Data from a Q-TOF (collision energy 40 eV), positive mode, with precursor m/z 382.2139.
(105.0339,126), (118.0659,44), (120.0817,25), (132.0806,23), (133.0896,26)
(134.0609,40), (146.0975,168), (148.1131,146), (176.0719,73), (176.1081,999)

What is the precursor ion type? [M+H]+. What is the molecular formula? C22H27N3O3. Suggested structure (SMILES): CN(Cc1ccccc1N1CCOCC1)C(=O)CCNC(=O)c1ccccc1.
